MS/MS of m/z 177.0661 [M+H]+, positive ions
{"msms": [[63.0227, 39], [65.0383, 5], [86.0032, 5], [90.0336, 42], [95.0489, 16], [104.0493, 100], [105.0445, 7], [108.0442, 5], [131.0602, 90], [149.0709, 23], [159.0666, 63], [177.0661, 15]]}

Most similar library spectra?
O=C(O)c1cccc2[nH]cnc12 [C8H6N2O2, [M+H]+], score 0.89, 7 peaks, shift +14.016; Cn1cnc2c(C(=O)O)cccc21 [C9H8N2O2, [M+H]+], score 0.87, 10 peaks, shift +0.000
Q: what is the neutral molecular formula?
C9H8N2O2
Label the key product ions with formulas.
149.0709 C8H9N2O+; 131.0602 C8H7N2+
SMILES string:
Cc1nc2c(C(=O)O)cccc2[nH]1
MS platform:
Orbitrap ID-X
Collision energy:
NCE 60
